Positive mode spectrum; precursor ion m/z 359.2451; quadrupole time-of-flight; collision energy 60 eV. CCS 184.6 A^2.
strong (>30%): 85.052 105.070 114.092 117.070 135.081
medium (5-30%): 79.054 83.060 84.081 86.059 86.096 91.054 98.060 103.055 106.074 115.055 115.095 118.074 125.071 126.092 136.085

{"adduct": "[M+H]+", "formula": "C20H30N4O2", "fragments": "135.081 C9H11O+; 126.092 C7H12NO+; 125.071 C6H9N2O+; 117.070 C9H9+; 115.055 C9H7+; 114.092 C6H12NO+; 105.070 C8H9+; 84.081 C5H10N+", "diagnostic_ions": "91.054 = benzyl/tropylium", "smiles": "CCN1CCOC(CNC(C)c2cccc(CO)c2)C1c1nccn1C"}
